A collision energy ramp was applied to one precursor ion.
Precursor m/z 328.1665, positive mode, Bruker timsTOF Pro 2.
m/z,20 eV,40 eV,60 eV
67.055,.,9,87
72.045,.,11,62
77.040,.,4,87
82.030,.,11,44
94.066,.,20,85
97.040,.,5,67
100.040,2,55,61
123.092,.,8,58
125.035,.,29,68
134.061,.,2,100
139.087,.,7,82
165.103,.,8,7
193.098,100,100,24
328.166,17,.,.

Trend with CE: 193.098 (C10H13N2O2+) dominant early, 134.061 (C8H8NO+) dominant late.
1. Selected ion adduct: [M+H]+
2. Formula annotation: C18H21N3O3
3. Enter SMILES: O=C(CCc1nnc(C2CCCC2)o1)N1CCOc2ccccc21
